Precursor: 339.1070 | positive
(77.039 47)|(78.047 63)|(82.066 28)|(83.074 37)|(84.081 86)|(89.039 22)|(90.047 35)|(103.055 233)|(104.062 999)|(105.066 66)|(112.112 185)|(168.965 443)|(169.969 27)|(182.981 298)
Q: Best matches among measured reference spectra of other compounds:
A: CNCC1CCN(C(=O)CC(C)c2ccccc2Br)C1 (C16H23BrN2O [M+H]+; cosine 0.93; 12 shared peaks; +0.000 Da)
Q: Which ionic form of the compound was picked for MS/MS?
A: [M+H]+
Q: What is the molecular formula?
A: C16H23BrN2O
Q: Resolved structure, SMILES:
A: CC(N)C1CCCN(C(=O)CCc2ccccc2Br)C1
Q: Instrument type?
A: Bruker timsTOF Pro 2
Q: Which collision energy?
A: 60 eV
Q: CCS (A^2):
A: 162.4
